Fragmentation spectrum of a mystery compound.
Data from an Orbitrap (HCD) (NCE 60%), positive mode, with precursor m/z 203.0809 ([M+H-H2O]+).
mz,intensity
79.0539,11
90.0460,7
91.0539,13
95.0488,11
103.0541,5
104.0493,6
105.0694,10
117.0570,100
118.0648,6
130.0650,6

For [M+H-H2O]+ the neutral molecule weighs 203.0809 + 17.0033 = 220.0842.
We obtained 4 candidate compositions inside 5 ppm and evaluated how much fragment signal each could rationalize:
C6H13ClN6O +1.1 ppm, 6%
C11H12N2O3 -2.7 ppm, 100%
C6H12F4N2O2 +3.2 ppm, 0%
C11H12N2O3 explains m/z 117.0570 as C8H7N+, a fragment for which C6H13ClN6O has no subformula.
On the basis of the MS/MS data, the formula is C11H12N2O3 (-2.7 ppm; 7 rings and double bonds).
Reading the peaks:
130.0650 C9H8N+, loss of C2H3NO2
117.0570 C8H7N+, loss of C3H4NO2
104.0493 C7H6N+, loss of C4H5NO2
95.0488 C6H7O+, loss of C5H4N2O
91.0539 C7H7+, loss of C4H4N2O2
90.0460 C7H6+, loss of C4H5N2O2
79.0539 C6H7+, loss of C5H4N2O2
Interpreted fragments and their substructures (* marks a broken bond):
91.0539 *c1cccc(*)c1C
90.0460 *c1cccc(*)c1C
Candidate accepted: Cc1c(C(=O)O)cccc1N1CCNC1=O, C11H12N2O3.
